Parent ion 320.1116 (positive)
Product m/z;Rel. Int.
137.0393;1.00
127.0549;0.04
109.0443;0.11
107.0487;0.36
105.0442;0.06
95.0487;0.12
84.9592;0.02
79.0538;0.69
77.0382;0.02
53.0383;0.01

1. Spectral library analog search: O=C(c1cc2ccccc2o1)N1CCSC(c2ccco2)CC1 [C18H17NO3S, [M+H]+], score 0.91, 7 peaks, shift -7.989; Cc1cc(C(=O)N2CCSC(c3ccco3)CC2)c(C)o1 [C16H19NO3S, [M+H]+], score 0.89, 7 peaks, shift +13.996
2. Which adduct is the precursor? [M+H]+
3. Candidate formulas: C17H18FNO2S (+0.3 ppm), C9H22FN3O4S2 (+2.3 ppm), C14H16F3NO4 (+3.7 ppm); 26 CHNOPSFCl formulas within 5 ppm
4. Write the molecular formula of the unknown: C17H18FNO2S
5. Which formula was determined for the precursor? C17H19FNO2S+
6. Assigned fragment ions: 137.0393 C8H6FO+, 109.0443 C7H6F+, 107.0487 C7H7O+, 95.0487 C6H7O+, 79.0538 C6H7+
7. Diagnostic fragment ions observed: 109.0443 = fluorobenzyl, 77.0382 = phenyl
8. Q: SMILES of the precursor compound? Cc1ccc(C(=O)N2CCSC(c3ccco3)CC2)cc1F
9. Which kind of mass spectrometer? Orbitrap ID-X
10. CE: NCE 60
